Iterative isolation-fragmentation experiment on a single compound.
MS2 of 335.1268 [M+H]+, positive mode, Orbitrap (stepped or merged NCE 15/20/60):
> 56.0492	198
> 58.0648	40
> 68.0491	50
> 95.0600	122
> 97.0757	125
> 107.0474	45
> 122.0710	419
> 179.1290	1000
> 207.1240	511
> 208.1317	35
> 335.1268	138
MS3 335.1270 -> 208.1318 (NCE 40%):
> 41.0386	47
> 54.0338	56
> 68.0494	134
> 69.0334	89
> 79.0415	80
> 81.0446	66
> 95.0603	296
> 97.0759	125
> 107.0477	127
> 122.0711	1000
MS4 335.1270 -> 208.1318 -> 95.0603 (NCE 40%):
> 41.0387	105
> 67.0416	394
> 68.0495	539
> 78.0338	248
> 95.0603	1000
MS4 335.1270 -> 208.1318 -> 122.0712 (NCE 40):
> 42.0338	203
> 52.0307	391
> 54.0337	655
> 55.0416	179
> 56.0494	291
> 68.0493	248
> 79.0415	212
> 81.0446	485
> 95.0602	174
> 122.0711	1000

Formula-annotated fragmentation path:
C16H20ClN4O2+ -(C6H4ClO)-> C10H16N4O+ -(C5H9N2O)-> C5H7N2+
C16H20ClN4O2+ -(C6H4ClO)-> C10H16N4O+ -(C4H8NO)-> C6H8N3+
Formula: C16H19ClN4O2
Report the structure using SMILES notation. Cc1c(C=NNC(=O)C(C)(C)Oc2ccc(Cl)cc2)cnn1C
